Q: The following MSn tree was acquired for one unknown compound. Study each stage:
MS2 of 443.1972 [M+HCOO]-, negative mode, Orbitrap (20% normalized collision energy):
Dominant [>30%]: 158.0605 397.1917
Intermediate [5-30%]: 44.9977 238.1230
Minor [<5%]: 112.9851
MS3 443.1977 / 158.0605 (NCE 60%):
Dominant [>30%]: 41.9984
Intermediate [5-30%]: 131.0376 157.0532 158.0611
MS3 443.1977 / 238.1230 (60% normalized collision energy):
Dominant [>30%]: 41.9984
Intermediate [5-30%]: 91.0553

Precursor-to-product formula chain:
C27H27N2O4-, minus C17H19NO3 gives C10H8NO-
C27H27N2O4-, minus C11H11NO3 gives C16H16NO-
- Identify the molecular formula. C26H26N2O2
- Give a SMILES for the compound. CC(NC(=O)C(Cc1ccccc1)Cc1ccccc1)c1ccc2c(c1)CC(=O)N2
